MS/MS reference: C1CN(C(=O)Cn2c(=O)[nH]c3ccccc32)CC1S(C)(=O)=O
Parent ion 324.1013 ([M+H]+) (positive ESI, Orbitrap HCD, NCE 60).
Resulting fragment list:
{70.0649;0.12|71.0727;0.03|119.0602;0.88|147.0553;1.00|150.0584;0.12}
